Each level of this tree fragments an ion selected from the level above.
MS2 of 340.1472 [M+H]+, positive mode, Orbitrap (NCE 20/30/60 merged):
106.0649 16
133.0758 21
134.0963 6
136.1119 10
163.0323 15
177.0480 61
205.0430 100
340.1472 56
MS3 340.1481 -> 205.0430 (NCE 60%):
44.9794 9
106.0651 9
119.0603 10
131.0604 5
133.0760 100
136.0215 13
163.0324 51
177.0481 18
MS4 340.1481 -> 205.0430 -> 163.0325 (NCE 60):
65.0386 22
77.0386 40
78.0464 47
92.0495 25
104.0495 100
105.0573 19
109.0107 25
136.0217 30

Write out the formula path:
C19H22N3OS+ -(C9H13N)-> C10H9N2OS+ -(C2H2O)-> C8H7N2S+
formula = C19H21N3OS
smiles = Cc1cccc2[nH]c(SCC(=O)N(c3ccccc3)C(C)C)nc12
